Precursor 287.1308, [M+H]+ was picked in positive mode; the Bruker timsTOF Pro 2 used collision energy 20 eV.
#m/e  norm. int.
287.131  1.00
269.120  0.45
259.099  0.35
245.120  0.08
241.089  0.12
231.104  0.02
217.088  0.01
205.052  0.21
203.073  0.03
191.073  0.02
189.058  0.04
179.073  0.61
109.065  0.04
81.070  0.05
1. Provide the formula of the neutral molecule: C15H15FN4O
2. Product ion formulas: 269.120 C15H14FN4+; 259.099 C13H12FN4O+; 241.089 C13H10FN4+; 205.052 C9H6FN4O+; 179.073 C8H8FN4+
3. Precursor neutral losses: H2O (water) to 269.120, C2H4 (ethylene) to 259.099
4. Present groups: amide; pyridine; pyrazole; aryl fluoride
5. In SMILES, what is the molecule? O=C(Nc1ccn(-c2ncccc2F)n1)C1CC12CCC2
6. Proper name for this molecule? N-[1-(3-fluoropyridin-2-yl)-1H-pyrazol-3-yl]spiro[2.3]hexane-1-carboxamide
